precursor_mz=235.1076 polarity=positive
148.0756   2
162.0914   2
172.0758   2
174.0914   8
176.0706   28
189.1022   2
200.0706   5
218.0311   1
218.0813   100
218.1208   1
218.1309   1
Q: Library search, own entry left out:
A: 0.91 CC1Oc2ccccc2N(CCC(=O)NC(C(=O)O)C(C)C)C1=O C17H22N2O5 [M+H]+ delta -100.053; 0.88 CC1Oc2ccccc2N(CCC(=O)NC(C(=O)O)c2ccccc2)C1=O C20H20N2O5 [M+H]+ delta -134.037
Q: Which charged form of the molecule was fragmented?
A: [M+H]+
Q: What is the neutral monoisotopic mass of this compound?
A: 234.1004
Q: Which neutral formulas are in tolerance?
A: C10H16F2N2S (+0.4 ppm), C12H14N2O3 (-0.5 ppm), C7H15ClN6O (+3.1 ppm), C6H15N6O2P (+3.9 ppm)
Q: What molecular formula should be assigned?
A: C12H14N2O3
Q: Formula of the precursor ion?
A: C12H15N2O3+
Q: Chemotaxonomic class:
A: Organoheterocyclic compounds > Indoles and derivatives
Q: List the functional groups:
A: carboxylic acid, methoxy, primary amine, benzene ring, indole
Q: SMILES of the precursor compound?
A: COc1ccc2[nH]cc(CC(N)C(=O)O)c2c1
Q: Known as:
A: 5-Methoxy-dl-tryptophan
Q: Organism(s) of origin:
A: Solanum lycopersicum
Q: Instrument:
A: Orbitrap ID-X
Q: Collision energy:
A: 20% (normalized)
